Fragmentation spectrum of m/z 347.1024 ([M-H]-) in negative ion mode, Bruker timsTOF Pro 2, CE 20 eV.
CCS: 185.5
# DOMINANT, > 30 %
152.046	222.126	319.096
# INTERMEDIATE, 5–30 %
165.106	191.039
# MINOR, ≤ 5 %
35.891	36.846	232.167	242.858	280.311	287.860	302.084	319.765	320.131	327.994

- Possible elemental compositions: C15H17ClN6O2 (-1.4 ppm), C12H17F5N2O4 (-3.4 ppm), C12H17FN4O7 (+4.5 ppm); 97 CHNOPSFCl formulas within 10 ppm
- Which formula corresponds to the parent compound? C15H17ClN6O2
- Parent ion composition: C15H16ClN6O2-
- What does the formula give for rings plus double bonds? 10
- Connectivity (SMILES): CC(NC(=O)Cn1cnnn1)C(=O)N1CCc2c(Cl)cccc2C1
